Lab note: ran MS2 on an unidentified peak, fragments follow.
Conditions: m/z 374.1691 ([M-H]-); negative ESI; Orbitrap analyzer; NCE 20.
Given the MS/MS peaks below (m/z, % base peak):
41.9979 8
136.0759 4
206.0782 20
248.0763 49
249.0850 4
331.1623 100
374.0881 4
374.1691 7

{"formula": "C17H24F3N3O3", "class": "Carboxylic acids and derivatives / Amino acids, peptides, and analogues", "smiles": "O=C(NC1(C(F)(F)F)NC(=O)N(C2CCCCC2)C1=O)C1CCCCC1"}
